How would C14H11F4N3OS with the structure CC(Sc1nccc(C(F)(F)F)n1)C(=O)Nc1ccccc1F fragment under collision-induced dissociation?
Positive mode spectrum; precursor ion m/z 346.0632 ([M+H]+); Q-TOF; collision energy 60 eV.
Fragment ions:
strong (>30%): 148.0380 181.0058 207.0207 128.0321 147.0182
medium (5-30%): 149.0335 160.9998 133.9884 160.0024 115.9965 103.0242 186.0062 165.9941 187.0156 111.0004 143.0413 91.0554 116.0331 129.0258 101.0209
CCS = 172.4
